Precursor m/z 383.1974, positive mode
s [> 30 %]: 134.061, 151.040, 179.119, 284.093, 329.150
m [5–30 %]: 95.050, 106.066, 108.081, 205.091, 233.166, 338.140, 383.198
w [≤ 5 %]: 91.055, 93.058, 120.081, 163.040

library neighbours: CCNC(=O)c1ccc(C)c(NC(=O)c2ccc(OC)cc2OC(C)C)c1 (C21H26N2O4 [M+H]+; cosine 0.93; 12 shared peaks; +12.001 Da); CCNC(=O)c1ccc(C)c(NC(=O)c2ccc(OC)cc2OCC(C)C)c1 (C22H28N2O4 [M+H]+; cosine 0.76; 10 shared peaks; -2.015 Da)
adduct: [M+H]+
candidate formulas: C23H22N6 (-1.2 ppm), C22H26N2O4 (+2.3 ppm), C10H26F4N8OS (+3.9 ppm), C22H26F4O (-4.9 ppm); 72 CHNOPSFCl formulas within 10 ppm
formula: C22H26N2O4
groups: amide, methoxy, benzene ring
smiles: CCNC(=O)c1ccc(C)c(NC(=O)c2ccc(OC)cc2OCC2CC2)c1
instrument: Bruker timsTOF Pro 2
collision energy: stepped 20/40/60 eV
ccs: 200.0
